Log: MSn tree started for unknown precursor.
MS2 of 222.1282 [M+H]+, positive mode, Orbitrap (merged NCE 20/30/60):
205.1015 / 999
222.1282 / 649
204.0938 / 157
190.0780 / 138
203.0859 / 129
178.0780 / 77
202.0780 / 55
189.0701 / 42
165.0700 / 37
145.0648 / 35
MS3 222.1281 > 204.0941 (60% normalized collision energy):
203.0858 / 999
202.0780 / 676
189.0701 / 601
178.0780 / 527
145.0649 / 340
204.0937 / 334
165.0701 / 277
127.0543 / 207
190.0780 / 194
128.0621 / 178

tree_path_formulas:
C16H16N+ -(H4N)-> C16H12+
formula: C16H15N
smiles: CC12NC(Cc3ccccc31)c1ccccc12
